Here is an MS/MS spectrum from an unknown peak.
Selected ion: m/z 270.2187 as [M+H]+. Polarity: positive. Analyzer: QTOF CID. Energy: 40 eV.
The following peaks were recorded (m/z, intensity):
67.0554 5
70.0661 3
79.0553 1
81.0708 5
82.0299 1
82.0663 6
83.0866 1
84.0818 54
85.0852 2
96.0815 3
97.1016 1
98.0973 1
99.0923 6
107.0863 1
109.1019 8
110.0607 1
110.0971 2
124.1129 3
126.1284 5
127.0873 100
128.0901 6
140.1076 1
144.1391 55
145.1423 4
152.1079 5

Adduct [M+H]+ -> M = 270.2187 - 1.0073 = 269.2114 Da
Mass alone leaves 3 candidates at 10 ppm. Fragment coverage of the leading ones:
C14H27N3O2 +4.1 ppm, 69%
C9H25F2N7 -9.4 ppm, 0%
C7H24FN9O +9.8 ppm, 2%
Alternative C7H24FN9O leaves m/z 144.1391 unexplained; C14H27N3O2 annotates it as C8H18NO+.
C14H27N3O2 (+4.1 ppm, RDBE 3) gives the best fit to the product ions.
Peak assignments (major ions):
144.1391 C8H18NO+, loss of C6H10N2O
127.0873 C6H11N2O+, loss of C8H17NO
109.1019 C8H13+, loss of C6H15N3O2
99.0923 C5H11N2+, loss of C9H17NO2
84.0818 C5H10N+, loss of C9H18N2O2
82.0663 C5H8N+, loss of C9H20N2O2
81.0708 C6H9+, loss of C8H19N3O2
Fragments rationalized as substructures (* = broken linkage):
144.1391 *N1CCCC(CCO)CC1
127.0873 *C(=O)NCC1CCCN1
99.0923 *NCC1CCCN1
84.0818 *CC1CCCN1
Top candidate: 4-(2-hydroxyethyl)-N-[(pyrrolidin-2-yl)methyl]azepane-1-carboxamide, C14H27N3O2, SMILES C1CC(CCO)CCN(C(=O)NCC2CCCN2)C1
